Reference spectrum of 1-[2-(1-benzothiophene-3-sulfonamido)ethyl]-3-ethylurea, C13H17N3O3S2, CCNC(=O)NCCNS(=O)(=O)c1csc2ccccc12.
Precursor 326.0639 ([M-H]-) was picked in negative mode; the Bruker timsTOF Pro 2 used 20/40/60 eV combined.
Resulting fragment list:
133.011 [11] "C8H5S-"
135.027 [24] "C8H7S-"
147.016 [3]
191.065 [4]
198.989 [8] "C8H7O2S2-"
255.027 [100] "C10H11N2O2S2-"
281.006 [3] "C11H9N2O3S2-"
326.065 [3] "C13H16N3O3S2-"
